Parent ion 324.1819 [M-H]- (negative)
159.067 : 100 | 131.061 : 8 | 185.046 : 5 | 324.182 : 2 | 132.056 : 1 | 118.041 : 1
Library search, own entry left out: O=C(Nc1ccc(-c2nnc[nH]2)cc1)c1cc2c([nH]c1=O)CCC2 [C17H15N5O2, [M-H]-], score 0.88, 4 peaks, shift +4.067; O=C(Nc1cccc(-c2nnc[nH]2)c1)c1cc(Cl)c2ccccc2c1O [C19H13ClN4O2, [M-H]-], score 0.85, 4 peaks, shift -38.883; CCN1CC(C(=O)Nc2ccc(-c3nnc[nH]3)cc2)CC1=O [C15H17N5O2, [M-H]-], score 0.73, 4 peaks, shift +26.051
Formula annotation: C18H23N5O
Structural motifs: amide, secondary amine, pyridine, pyrrolidine, pyrazole
Tentative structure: O=C(CC1CNC2CCCCC12)Nc1cncc(-c2ccn[nH]2)c1
Instrument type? Orbitrap ID-X
Energy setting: NCE 60
